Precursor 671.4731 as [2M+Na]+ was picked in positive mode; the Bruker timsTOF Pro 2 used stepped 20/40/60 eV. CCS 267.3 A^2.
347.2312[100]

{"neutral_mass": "324.2413", "formula": "C18H32N2O3", "fragments": "347.2312 C18H32N2NaO3+", "rdbe": "4"}
